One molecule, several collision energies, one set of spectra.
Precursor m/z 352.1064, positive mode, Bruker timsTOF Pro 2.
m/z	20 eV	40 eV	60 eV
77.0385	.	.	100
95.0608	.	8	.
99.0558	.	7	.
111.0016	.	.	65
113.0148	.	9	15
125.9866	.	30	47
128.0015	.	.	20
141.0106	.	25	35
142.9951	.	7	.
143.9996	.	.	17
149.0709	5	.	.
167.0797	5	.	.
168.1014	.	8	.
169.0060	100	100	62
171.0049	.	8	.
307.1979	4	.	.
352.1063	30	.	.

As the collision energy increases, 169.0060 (C8H6ClO2+) gives way to 77.0385 (C6H5+) as the dominant ion.
1. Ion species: [M+H]+
2. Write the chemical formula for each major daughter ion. 169.0060 C8H6ClO2+, 141.0106 C7H6ClO+, 113.0148 C6H6Cl+, 77.0385 C6H5+
3. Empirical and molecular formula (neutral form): C16H18ClN3O4
4. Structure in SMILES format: COc1cc(C(=O)NC2COCC2Oc2cnn(C)c2)ccc1Cl
